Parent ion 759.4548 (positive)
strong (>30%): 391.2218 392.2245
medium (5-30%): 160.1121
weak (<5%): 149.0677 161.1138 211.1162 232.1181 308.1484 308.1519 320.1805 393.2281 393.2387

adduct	[2M+Na]+
formula	C20H28N6O
groups	amide; secondary amine; aniline nitrogen; benzene ring; piperidine; pyrrolidine
name	N-methyl-1-(piperidin-4-yl)-N-{[2-(pyrrolidin-1-yl)phenyl]methyl}-1H-1,2,3-triazole-4-carboxamide
smiles	CN(Cc1ccccc1N1CCCC1)C(=O)c1cn(C2CCNCC2)nn1
instrument	Bruker timsTOF Pro 2
collision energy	60 eV
ccs	295.1
